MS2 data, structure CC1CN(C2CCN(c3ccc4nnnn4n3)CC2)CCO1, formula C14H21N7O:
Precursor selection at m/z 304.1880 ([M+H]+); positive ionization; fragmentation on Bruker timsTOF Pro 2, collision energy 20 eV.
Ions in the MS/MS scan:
94.0664; 30
95.0625; 29
109.0772; 14
120.0817; 10
121.0770; 100
122.0975; 22
126.0921; 7
128.1077; 5
133.0773; 6
137.0829; 8
138.0906; 6
140.1081; 29
147.0928; 15
149.1084; 58
150.1048; 6
154.1237; 43
166.1234; 25
175.0988; 24
220.1452; 11
304.1895; 41
CCS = 165.9
